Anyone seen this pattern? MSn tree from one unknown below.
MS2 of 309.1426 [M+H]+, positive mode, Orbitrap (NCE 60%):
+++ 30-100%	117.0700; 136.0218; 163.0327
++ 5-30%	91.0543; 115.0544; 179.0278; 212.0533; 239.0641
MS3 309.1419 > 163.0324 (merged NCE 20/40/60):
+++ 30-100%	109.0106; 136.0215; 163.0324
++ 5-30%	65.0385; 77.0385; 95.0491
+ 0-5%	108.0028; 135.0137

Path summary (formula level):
C19H21N2S+ -(C11H14)-> C8H7N2S+
formula: C19H20N2S
smiles: CC(C)C1CN2C(=NC1c1ccccc1)Sc1ccccc12
